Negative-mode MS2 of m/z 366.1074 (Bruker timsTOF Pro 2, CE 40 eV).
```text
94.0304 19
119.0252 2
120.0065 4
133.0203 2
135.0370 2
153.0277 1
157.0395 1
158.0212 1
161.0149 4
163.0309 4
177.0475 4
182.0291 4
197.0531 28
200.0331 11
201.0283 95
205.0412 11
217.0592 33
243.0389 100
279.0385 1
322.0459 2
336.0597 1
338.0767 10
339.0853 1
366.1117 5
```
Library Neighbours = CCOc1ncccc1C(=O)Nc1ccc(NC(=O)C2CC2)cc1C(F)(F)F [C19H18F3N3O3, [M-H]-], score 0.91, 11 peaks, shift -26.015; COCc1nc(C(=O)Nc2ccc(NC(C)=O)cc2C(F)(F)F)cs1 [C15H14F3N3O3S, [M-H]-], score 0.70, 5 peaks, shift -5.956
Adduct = [M-H]-
Neutral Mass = 367.1144
Candidate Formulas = C17H16F3N3O3 (+0.8 ppm), C22H22ClNS (-4.0 ppm), C10H19F2N9S2 (-7.1 ppm); 105 CHNOPSFCl formulas within 10 ppm
Formula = C17H16F3N3O3
Precursor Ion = C17H15F3N3O3-
Fragments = 243.0389 C10H6F3N2O2-; 217.0592 C9H8F3N2O-; 201.0283 C8H4F3N2O-
Smiles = CCOc1ncccc1C(=O)Nc1ccc(NC(C)=O)cc1C(F)(F)F
Name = N-[4-acetamido-2-(trifluoromethyl)phenyl]-2-ethoxypyridine-3-carboxamide
